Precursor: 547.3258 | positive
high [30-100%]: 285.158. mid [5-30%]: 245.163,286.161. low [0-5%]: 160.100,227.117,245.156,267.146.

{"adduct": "[2M+Na]+", "neutral_mass": "262.1681", "formula": "C15H22N2O2", "precursor_ion": "C30H44N4NaO4+", "smiles": "CC(C)Nc1cccc(C(=O)N(CCO)C2CC2)c1", "instrument": "Bruker timsTOF Pro 2", "collision_energy": "60 eV", "ccs": "234.8"}
